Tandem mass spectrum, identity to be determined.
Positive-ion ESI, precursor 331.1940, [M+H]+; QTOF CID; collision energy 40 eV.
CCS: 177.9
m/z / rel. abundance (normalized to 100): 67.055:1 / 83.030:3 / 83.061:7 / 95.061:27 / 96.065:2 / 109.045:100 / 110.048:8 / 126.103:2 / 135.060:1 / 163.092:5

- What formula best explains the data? C18H23FN4O
- Which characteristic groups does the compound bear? urea, benzene ring, pyrazole, aryl fluoride
- Top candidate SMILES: CN(Cc1cnn(C)c1)C(=O)NC(c1ccc(F)cc1)C1CCC1
